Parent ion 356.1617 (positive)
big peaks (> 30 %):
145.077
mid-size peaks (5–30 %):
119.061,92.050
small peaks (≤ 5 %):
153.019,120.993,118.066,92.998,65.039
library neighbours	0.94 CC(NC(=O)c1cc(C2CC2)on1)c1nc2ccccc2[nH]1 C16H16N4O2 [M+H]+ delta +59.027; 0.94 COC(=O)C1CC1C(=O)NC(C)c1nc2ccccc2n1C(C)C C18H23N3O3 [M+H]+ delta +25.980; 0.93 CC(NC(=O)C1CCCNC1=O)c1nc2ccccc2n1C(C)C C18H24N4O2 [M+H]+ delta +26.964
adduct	[M+H]+
formula	C19H21N3O4
rdbe	11
smiles	COC(=O)c1coc(C(=O)NC(C)c2nc3ccccc3n2C(C)C)c1
instrument	Bruker timsTOF Pro 2
collision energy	60 eV
ccs	192.1
